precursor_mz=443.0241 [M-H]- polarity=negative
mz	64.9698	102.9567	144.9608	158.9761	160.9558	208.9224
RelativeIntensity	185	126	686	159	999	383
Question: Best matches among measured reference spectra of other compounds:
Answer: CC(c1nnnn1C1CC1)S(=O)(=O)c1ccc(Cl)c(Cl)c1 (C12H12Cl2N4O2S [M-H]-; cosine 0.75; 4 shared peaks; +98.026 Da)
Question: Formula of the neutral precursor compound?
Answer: C18H18Cl2N2O5S
Question: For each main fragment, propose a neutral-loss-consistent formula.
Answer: 64.9698 HO2S-
Question: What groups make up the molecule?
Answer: amide, methoxy, sulfonamide, benzene ring, morpholine, aryl chloride
Question: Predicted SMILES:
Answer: COc1ccc(NC(=O)c2cc(S(=O)(=O)N3CCOCC3)c(Cl)cc2Cl)cc1
Question: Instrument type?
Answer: Orbitrap ID-X
Question: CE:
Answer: NCE 60%
